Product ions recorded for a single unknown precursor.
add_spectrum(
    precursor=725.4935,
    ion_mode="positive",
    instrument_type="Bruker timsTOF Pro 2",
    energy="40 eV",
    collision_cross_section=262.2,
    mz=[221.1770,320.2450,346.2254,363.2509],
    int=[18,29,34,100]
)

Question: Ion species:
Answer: [2M+H]+
Question: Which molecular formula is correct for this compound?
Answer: C18H30N6O2
Question: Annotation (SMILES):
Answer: CCCC(NC(N)=O)C(=O)N1CCCC(c2nnc3n2CCCCC3)C1
